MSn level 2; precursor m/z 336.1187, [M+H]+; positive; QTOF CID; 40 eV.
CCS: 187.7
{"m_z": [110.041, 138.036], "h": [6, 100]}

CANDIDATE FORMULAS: C11H13F4N7O (-1.0 ppm), C14H23FNO3PS (-1.8 ppm), C15H23ClFNO2S (-2.3 ppm), C16H18FN3O2S (+3.1 ppm), C19H17N3OS (+6.5 ppm); 69 CHNOPSFCl formulas within 10 ppm
FORMULA: C16H18FN3O2S
SMILES: Cc1cnc(NC(=O)c2ccc(NC(=O)CC(C)C)c(F)c2)s1
